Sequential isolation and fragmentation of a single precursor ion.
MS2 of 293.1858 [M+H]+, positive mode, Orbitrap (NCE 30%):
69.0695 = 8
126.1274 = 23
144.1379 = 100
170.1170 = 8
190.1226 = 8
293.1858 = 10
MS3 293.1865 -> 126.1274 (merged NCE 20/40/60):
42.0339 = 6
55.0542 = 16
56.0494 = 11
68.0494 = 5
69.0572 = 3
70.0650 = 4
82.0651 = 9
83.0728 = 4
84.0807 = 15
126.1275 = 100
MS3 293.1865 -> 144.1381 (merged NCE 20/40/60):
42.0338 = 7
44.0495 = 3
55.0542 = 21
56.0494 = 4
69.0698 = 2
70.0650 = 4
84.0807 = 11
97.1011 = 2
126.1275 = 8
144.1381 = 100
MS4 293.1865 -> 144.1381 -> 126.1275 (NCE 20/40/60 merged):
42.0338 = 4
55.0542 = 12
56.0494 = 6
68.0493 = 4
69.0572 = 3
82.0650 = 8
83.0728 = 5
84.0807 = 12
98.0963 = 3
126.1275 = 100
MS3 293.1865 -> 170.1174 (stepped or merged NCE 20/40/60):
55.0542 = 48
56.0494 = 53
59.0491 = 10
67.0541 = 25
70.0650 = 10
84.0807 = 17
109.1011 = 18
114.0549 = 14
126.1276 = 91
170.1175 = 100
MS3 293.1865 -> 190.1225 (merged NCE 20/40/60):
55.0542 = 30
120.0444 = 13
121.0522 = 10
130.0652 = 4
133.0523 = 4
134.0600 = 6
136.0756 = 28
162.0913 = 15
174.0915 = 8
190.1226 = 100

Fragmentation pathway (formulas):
C16H25N2O3+ -(C8H9NO3)-> C8H16N+
C16H25N2O3+ -(C8H7NO2)-> C8H18NO+ -(H2O)-> C8H16N+
C16H25N2O3+ -(C7H9NO)-> C9H16NO2+
{"formula": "C16H24N2O3", "smiles": "CCC1(CO)CCN(C(=O)Nc2cccc(OC)c2)CC1"}
